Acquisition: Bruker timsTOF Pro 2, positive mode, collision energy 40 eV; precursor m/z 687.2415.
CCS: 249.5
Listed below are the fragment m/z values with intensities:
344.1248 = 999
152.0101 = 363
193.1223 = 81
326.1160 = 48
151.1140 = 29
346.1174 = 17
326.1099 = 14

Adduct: [2M+H]+
Formula: C15H19F2N3O2S
Fragments: 193.1223 C12H17O2+
Rdbe: 7
Smiles: O=C(CC12CC3CC(CC(O)(C3)C1)C2)Nc1nnc(C(F)F)s1
